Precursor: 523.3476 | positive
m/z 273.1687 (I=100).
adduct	[2M+Na]+
formula	C13H22N4O
precursor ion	C26H44N8NaO2+
instrument	Bruker timsTOF Pro 2
collision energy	20 eV
ccs	239.5
